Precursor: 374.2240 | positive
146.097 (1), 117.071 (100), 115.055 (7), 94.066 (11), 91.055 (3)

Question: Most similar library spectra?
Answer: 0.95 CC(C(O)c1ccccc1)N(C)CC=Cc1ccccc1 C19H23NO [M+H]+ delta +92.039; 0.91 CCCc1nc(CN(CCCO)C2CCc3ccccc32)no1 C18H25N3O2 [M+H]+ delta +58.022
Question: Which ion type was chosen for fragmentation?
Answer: [M+H]+
Question: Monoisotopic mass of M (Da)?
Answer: 373.2154
Question: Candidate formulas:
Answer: C11H26F3N9O2 (+1.5 ppm), C24H27N3O (+3.5 ppm), C10H32N9O2PS (+8.0 ppm); 45 CHNOPSFCl formulas within 10 ppm
Question: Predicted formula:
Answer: C24H27N3O
Question: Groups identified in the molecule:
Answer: urea, benzene ring
Question: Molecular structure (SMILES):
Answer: Cc1ccc(CN(C(=O)NCc2cccn2C)C2CCc3ccccc32)cc1
Question: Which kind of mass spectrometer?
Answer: Bruker timsTOF Pro 2
Question: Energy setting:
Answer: 20/40/60 eV combined
